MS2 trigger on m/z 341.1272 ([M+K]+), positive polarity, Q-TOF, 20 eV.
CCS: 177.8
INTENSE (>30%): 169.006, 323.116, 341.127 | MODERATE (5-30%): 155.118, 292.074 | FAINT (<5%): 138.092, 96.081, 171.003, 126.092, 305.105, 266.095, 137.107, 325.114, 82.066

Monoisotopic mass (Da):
302.1630
Composition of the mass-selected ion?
C17H22KN2O3+
Formula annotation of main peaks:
323.116 C17H20KN2O2+; 292.074 C16H15KNO2+; 169.006 C9H6KO+
Propose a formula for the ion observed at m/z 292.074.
C16H15KNO2+
From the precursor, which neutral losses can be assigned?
H2O (water) to 323.116
Anyone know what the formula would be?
C17H22N2O3
rdbe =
8
What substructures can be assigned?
amide; lactam; benzene ring
Candidate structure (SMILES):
O=C(CC1CCCCO1)Nc1ccccc1N1CCCC1=O
